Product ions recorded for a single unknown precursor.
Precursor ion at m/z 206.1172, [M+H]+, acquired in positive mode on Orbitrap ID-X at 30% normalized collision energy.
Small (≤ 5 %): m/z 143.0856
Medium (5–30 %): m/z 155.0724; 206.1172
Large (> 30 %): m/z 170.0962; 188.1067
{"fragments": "188.1067 C12H14NO+, 170.0962 C12H12N+, 155.0724 C11H9N+", "neutral_losses": "H2O (water) to 188.1067, H4O2 (two waters) to 170.0962", "formula": "C12H15NO2", "smiles": "Cc1ccc(N2CCCC2)c(C(=O)O)c1"}
